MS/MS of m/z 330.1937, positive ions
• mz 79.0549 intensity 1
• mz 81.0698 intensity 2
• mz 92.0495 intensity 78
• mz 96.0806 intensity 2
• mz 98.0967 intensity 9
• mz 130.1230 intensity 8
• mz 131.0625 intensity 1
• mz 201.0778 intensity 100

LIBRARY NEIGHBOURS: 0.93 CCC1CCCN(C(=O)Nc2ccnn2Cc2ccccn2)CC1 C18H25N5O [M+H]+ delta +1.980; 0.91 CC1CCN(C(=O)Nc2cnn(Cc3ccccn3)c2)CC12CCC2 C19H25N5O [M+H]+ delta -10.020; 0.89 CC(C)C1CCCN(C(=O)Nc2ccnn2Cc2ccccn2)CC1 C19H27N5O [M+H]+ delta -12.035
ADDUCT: [M+H]+
CANDIDATE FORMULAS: C12H26F3N5S (+1.0 ppm), C17H23N5O2 (+3.8 ppm), C12H24ClN9 (+6.4 ppm), C14H29F2NO3S (+8.5 ppm), C11H28FN5O3S (-9.9 ppm); 25 CHNOPSFCl formulas within 10 ppm
FORMULA: C17H23N5O2
SMILES: C1CN(C(=O)Nc2ccnn2Cc2ccccn2)CCC1COC
NAME: 4-(methoxymethyl)-N-{1-[(pyridin-2-yl)methyl]-1H-pyrazol-5-yl}piperidine-1-carboxamide
INSTRUMENT: Bruker timsTOF Pro 2
COLLISION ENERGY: 40 eV
CCS: 182.1
